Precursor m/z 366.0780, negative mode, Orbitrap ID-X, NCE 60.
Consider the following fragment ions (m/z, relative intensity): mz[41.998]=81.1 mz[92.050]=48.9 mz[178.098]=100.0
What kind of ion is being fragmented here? [M+Cl]-. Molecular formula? C17H18ClN3O2. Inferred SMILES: Cc1ccc(C(=O)NCCNC(=O)Cc2ccc(Cl)cc2)cn1.
